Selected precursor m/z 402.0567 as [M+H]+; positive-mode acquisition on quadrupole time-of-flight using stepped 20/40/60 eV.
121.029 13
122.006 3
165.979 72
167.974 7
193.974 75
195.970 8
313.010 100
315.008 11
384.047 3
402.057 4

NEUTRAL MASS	401.0504
FORMULA	C18H15N3O4S2
PRECURSOR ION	C18H16N3O4S2+
FRAGMENTS	384.047 C18H14N3O3S2+; 313.010 C15H9N2O2S2+; 193.974 C8H4NOS2+; 165.979 C7H4NS2+
SMILES	O=C(O)CCNC(=O)c1ccc(NC(=O)c2cnc(-c3ccsc3)s2)cc1
